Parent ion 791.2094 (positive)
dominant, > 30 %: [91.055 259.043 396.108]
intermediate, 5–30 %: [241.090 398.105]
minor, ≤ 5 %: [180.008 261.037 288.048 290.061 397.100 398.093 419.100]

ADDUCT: [2M+H]+
FORMULA: C19H19F2NO4S
PRECURSOR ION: C38H39F4N2O8S2+
FRAGMENTS: 91.055 C7H7+
DIAGNOSTIC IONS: 91.055 = benzyl/tropylium
RDBE: 10
SMILES: O=C(c1cccc(S(=O)(=O)Cc2ccccc2)c1)N1CC(OCC(F)F)C1
INSTRUMENT: Bruker timsTOF Pro 2
COLLISION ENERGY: 60 eV
CCS: 266.8
